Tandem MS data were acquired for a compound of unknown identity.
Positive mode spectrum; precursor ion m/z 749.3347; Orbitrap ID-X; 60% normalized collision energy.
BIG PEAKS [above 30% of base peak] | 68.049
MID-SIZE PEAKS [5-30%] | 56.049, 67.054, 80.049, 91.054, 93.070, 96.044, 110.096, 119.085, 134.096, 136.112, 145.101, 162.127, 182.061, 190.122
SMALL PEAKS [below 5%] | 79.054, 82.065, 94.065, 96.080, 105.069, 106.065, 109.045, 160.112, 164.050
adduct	[M+NH4]+
formula	C35H46FN5O9S
name	Danoprevir
smiles	CC(C)(C)OC(=O)NC1CCCCCC=CC2CC2(C(=O)NS(=O)(=O)C2CC2)NC(=O)C2CC(OC(=O)N3Cc4cccc(F)c4C3)CN2C1=O
